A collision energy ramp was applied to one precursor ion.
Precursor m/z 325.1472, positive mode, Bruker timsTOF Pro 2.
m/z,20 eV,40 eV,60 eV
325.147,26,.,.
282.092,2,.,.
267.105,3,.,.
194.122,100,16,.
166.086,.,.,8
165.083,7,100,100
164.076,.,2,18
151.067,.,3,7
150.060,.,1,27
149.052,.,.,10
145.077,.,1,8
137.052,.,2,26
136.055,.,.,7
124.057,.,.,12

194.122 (C11H15FN2+) rules the low-energy spectrum, and 165.083 (C9H10FN2+) rules the high-energy one.
Adduct: [M+H]+
Fragments: 194.122 C11H15FN2+, 165.083 C9H10FN2+, 164.076 C9H9FN2+, 150.060 C8H7FN2+, 149.052 C8H6FN2+, 124.057 C7H7FN+
Formula: C18H17FN4O
Name: 6-(7-fluoro-4-propyl-1,2,3,4-tetrahydroquinoxaline-1-carbonyl)pyridine-3-carbonitrile
Smiles: CCCN1CCN(C(=O)c2ccc(C#N)cn2)c2cc(F)ccc21
